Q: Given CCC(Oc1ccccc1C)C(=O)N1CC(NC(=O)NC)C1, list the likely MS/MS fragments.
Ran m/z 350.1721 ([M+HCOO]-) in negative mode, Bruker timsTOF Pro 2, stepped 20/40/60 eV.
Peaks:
Mz = 107.0504 y = 100 assignment = C7H7O-
Mz = 247.1453 y = 63 assignment = C14H19N2O2-
Mz = 218.1295 y = 59 assignment = C12H16N3O-
Mz = 304.1658 y = 54 assignment = C16H22N3O3-
Mz = 161.1079 y = 24
Mz = 106.0655 y = 8 assignment = C7H8N-
Mz = 141.0670 y = 3 assignment = C6H9N2O2-
Mz = 144.0818 y = 2 assignment = C10H10N-
Ion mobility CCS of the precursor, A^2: 189.4
